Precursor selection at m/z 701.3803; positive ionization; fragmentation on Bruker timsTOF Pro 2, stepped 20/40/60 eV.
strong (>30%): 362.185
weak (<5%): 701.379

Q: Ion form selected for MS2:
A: [2M+Na]+
Q: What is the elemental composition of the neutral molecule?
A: C20H25N3O2
Q: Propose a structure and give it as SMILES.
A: c12[nH]nc(C(=O)N3CCCC(Cc4ccccc4OC)C3)c1CCC2
